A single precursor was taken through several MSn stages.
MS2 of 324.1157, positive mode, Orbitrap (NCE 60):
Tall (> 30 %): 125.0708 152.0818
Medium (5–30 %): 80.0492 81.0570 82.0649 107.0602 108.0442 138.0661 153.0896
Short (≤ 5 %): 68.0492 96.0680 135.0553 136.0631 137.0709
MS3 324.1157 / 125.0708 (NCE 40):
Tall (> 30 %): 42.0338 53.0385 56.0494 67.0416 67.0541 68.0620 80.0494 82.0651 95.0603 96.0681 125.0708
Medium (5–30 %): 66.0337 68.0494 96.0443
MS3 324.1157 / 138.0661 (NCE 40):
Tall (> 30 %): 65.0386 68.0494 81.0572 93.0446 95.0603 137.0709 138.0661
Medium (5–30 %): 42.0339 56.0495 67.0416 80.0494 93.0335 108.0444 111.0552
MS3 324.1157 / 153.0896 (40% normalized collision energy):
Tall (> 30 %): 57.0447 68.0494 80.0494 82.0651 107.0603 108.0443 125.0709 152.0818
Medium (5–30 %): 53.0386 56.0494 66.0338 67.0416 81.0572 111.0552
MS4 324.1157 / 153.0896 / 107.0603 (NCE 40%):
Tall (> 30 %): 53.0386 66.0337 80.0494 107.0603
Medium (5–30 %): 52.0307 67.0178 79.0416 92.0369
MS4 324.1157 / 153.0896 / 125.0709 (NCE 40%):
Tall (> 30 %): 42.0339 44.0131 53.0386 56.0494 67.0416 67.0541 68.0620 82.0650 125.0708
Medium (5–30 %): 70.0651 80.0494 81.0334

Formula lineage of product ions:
C15H16F2N3O3+, minus C9H7F2NO2 gives C6H9N2O+
C15H16F2N3O3+, minus C9H8F2O2 gives C6H8N3O+
C15H16F2N3O3+, minus C8H5F2O2 gives C7H11N3O+, minus CH4NO gives C6H7N2+
C15H16F2N3O3+, minus C8H5F2O2 gives C7H11N3O+, minus CH2N gives C6H9N2O+
Adduct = [M+H]+
Formula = C15H15F2N3O3
Smiles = Cn1[nH]c(=O)c2c1CN(C(=O)COc1cc(F)cc(F)c1)CC2
